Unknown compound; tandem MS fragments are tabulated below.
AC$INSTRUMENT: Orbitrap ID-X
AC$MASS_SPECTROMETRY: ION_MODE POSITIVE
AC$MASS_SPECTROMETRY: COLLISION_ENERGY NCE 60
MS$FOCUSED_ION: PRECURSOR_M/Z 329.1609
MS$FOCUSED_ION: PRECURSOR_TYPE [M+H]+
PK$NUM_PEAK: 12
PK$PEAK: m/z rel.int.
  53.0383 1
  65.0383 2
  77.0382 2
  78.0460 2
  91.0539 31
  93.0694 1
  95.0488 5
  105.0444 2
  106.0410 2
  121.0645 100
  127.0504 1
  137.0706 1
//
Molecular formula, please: C17H20N4O3
Identify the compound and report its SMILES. C1COCCN1c1cc(C(=O)NCc2cccc(OC)c2)ncn1
